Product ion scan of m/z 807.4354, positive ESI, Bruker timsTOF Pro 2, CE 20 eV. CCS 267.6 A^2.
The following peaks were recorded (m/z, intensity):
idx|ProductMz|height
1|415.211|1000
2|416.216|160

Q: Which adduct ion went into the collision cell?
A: [2M+Na]+
Q: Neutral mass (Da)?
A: 392.2212
Q: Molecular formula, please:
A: C23H28N4O2
Q: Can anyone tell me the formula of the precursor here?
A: C46H56N8NaO4+
